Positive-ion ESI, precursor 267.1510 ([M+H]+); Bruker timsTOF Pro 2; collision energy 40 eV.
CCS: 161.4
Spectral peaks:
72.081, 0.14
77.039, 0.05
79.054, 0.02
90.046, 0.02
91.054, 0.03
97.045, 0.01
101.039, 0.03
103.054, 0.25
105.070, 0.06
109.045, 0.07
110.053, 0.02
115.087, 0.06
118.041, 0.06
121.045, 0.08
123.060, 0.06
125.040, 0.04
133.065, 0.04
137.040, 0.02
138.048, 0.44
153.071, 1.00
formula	C14H19FN2O2
smiles	COc1ccc(C(C)NC(=O)NCC(=C)C)cc1F
